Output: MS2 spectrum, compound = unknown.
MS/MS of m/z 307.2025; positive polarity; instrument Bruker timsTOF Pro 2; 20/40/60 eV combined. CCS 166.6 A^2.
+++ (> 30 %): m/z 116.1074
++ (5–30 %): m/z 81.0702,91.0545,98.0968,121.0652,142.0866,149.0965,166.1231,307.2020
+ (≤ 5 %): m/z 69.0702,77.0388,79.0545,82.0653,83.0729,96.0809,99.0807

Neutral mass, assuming [M+H]+: 307.2025 - 1.0073 = 306.1952 Da.
Searched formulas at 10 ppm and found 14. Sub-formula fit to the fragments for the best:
C10H26N8OS +0.6 ppm, 74%
C17H26N2O3 +2.9 ppm, 100%
C11H27N6O2P +6.2 ppm, 78%
C10H23FN8O2 +7.9 ppm, 78%
Result: C17H26N2O3 explains the most MS/MS signal at +2.9 ppm, RDBE 6.
The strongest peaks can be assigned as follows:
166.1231 C10H16NO+, loss of C7H11NO2
149.0965 C10H13O+, loss of C7H14N2O2
121.0652 C8H9O+, loss of C9H18N2O2
116.1074 C6H14NO+, loss of C11H13NO2
98.0968 C6H12N+, loss of C11H15NO3
Cleavage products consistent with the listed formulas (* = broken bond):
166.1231 *NC(C)Cc1cccc(OC)c1
149.0965 *C(C)Cc1cccc(OC)c1
121.0652 *Cc1cccc(OC)c1
116.1074 *N1CCC(C)C1CO
We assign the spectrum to 2-(hydroxymethyl)-N-[1-(3-methoxyphenyl)propan-2-yl]-3-methylpyrrolidine-1-carboxamide, formula C17H26N2O3, SMILES COc1cccc(CC(C)NC(=O)N2CCC(C)C2CO)c1.
